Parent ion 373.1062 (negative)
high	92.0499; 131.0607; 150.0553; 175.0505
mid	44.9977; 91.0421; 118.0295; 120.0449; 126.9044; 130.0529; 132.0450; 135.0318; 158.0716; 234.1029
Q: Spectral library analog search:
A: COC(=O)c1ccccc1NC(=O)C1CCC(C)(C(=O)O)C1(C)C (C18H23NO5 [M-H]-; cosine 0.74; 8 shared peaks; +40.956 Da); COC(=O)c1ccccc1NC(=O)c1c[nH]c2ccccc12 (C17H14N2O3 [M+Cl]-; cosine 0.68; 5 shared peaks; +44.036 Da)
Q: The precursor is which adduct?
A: [M+Cl]-
Q: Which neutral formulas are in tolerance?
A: C11H15FN10O2 (+1.3 ppm), C18H18N4O3 (-3.2 ppm), C12H23ClN4O5 (+3.3 ppm), C11H23N4O6P (+3.8 ppm); 29 CHNOPSFCl formulas within 5 ppm
Q: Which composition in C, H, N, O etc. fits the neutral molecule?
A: C18H18N4O3
Q: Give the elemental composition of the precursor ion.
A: C18H18ClN4O3-
Q: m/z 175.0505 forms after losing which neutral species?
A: C9H11ClN2O
Q: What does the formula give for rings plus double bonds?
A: 12
Q: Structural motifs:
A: ester, amide, methoxy, secondary amine, benzene ring, imidazole
Q: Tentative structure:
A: c1(C(=O)OC)ccccc1NC(=O)CNCn1cnc2ccccc21
Q: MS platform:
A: Orbitrap ID-X
Q: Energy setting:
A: NCE 60%
